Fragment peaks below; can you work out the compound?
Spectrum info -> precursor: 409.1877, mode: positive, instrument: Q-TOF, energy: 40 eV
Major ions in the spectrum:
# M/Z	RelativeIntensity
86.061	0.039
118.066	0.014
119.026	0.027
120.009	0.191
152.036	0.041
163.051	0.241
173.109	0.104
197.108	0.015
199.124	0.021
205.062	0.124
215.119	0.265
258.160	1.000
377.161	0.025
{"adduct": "[M+H]+", "precursor_ion": "C22H25N4O4+", "formula": "C22H24N4O4", "rdbe": "13", "smiles": "c1ccccc1-n1nc(C)c(C2COCCN2C(=O)c2ccc(C(=O)OC)[nH]2)c1C"}
